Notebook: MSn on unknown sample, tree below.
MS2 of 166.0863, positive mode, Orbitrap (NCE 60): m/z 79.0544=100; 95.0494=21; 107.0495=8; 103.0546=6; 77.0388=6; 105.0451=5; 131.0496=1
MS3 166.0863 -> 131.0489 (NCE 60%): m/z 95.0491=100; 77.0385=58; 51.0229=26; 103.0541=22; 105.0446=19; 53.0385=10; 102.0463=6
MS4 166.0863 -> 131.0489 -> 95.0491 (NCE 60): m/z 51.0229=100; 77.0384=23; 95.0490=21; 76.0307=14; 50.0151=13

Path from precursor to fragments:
C9H12NO2+ -(H5NO)-> C9H7O+ -(C3)-> C6H7O+
Q: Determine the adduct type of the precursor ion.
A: [M+H]+
Q: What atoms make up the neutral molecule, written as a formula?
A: C9H11NO2
Q: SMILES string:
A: NC(CC(=O)O)c1ccccc1
